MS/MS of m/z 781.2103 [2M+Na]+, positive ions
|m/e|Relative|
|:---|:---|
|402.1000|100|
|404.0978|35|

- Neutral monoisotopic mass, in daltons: 379.1099
- Give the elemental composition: C18H19ClFN3O3
- Instrument: Bruker timsTOF Pro 2
- Energy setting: 20 eV
- CCS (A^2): 260.4
